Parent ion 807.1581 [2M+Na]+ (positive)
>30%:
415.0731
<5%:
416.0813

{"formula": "C21H16N2O4S", "instrument": "Bruker timsTOF Pro 2", "collision_energy": "20 eV", "ccs": "270.9"}
